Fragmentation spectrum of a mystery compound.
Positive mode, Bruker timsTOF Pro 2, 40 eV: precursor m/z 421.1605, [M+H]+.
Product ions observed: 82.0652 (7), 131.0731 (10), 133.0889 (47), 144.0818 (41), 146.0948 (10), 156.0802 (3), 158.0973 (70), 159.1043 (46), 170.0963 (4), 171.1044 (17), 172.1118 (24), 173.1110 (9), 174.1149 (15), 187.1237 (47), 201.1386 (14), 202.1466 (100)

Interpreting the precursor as [M+H]+ gives M = 421.1605 - 1.0073, i.e. 420.1532 Da.
Formula: C21H25FN2O4S, +3.1 ppm, RDBE 10 (one of 191 candidates at 10 ppm).
Top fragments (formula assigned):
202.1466 C13H18N2+, loss of C8H8FO4S
201.1386 C13H17N2+, loss of C8H9FO4S
174.1149 C11H14N2+, loss of C10H12FO4S
172.1118 C12H14N+, loss of C9H12FNO4S
171.1044 C12H13N+, loss of C9H13FNO4S
159.1043 C11H13N+, loss of C10H13FNO4S
133.0889 C9H11N+, loss of C12H15FNO4S
Give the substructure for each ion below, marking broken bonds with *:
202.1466 *N1c2ccc(C)cc2C2CN(C)CCC21
201.1386 *N1c2ccc(C)cc2C2CN(C)CCC21
Everything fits COc1cc(F)c(S(=O)(=O)N2c3ccc(C)cc3C3CN(C)CCC32)cc1OC, a C21H25FN2O4S molecule.
